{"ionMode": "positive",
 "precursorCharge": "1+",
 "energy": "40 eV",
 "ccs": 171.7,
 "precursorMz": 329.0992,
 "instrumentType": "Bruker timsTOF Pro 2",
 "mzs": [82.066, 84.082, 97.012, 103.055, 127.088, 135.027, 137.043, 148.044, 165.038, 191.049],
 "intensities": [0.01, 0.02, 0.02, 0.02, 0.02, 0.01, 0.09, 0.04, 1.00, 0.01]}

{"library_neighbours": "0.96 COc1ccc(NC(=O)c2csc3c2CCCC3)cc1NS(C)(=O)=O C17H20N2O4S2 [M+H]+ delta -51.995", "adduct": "[M+H]+", "neutral_mass": "328.0915", "formula": "C14H20N2O3S2", "name": "[1-(4,5,6,7-tetrahydro-1-benzothiophene-3-carbonyl)pyrrolidin-3-yl]methanesulfonamide", "smiles": "S(N)(=O)(=O)CC1CCN(C(=O)c2csc3c2CCCC3)C1"}
